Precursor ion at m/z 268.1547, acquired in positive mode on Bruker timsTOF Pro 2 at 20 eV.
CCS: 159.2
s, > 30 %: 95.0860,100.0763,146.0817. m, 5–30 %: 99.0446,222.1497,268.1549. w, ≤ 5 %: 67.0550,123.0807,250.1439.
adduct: [M+H]+
formula: C14H21NO4
fragments: 222.1497 C13H20NO2+, 146.0817 C6H12NO3+, 100.0763 C5H10NO+, 99.0446 C5H7O2+, 95.0860 C7H11+
rdbe: 5
smiles: O=C(CC1=CCCCC1)NC1(C(=O)O)CCOCC1
name: 4-[2-(cyclohex-1-en-1-yl)acetamido]oxane-4-carboxylic acid
